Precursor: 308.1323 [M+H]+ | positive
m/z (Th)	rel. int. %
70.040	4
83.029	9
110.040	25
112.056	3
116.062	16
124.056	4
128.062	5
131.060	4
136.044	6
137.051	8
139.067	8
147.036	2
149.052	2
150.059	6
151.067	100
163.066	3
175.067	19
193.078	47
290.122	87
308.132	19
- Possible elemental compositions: C14H15F2N5O (+1.8 ppm), C12H21NO8 (-5.5 ppm), C10H21ClF3N3O2 (-7.9 ppm); 31 CHNOPSFCl formulas within 10 ppm
- What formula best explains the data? C14H15F2N5O
- Which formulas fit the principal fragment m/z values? 290.122 C14H14F2N5+, 193.078 C10H10FN2O+, 110.040 C6H5FN+
- Structure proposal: O=C1CCN(Cc2ncnn2CCF)c2ccc(F)cc2N1
- Instrument: Bruker timsTOF Pro 2
- Energy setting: stepped 20/40/60 eV
- Collision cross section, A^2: 165.8
